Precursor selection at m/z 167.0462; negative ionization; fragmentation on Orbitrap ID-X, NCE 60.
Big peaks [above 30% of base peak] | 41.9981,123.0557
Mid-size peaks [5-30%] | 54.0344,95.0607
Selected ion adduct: [M-H]-
How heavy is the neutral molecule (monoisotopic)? 168.0535
What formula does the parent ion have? C7H7N2O3-
Identify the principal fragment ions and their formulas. 123.0557 C6H7N2O-, 41.9981 CNO-
Assign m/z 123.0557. C6H7N2O-
Annotated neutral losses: CO2 (carbon dioxide) to 123.0557
Identify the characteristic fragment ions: 41.9981 = cyanate
Candidate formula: C7H8N2O3
DBE: 5
Which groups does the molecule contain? carboxylic acid
Propose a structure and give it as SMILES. Cc1nc(C(=O)O)c(=O)[nH]c1C
